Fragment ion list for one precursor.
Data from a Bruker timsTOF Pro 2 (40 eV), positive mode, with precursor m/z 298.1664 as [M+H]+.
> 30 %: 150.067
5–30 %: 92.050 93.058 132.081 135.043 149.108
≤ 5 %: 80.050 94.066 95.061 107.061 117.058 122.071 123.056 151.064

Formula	C16H19N5O
Groups	urea, pyridine, pyrimidine
Smiles	CCc1ncc(NC(=O)N(Cc2ccccn2)C2CC2)cn1
